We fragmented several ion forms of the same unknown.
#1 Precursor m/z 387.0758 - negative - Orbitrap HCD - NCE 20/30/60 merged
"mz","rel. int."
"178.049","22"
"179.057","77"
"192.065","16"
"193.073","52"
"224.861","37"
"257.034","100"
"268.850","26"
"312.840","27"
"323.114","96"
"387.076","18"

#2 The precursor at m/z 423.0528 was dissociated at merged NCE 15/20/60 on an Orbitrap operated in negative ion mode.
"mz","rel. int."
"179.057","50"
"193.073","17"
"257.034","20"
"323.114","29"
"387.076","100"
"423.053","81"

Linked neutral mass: 388.0831 from 387.0758 as [M-H]-, 388.0834 from 423.0528 as [M+Cl]-
Elemental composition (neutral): C17H16N4O5S
Main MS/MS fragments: from the [M-H]- precursor, 257.034 C8H9N4O4S-; 193.073 C8H9N4O2-; 192.065 C8H8N4O2-; 179.057 C7H7N4O2-; 178.049 C7H6N4O2-
Molecular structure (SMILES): Cn1c(=O)c2c(nc(S(C)(=O)=O)n2C)n(CC#Cc2cccc(O)c2)c1=O
